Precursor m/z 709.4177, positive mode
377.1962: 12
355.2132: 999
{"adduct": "[2M+H]+", "formula": "C20H26N4O2", "precursor_ion": "C40H53N8O4+", "fragments": "355.2132 C20H27N4O2+", "instrument": "Bruker timsTOF Pro 2", "collision_energy": "20 eV", "ccs": "263.3"}
